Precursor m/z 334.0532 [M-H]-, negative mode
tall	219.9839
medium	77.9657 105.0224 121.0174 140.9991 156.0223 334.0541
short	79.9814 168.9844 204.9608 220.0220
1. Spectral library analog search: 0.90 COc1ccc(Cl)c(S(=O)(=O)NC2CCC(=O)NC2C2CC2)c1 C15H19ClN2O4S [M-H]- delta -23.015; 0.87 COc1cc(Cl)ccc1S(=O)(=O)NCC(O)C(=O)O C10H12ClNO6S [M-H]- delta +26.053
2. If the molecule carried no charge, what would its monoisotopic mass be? 335.0594
3. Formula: C13H18ClNO5S
4. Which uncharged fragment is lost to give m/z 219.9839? C6H10O2
5. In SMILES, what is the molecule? C(C)(C)C(CNS(=O)(=O)c1cc(OC)ccc1Cl)C(=O)O
6. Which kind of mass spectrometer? Orbitrap ID-X
7. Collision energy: NCE 20/30/60 merged
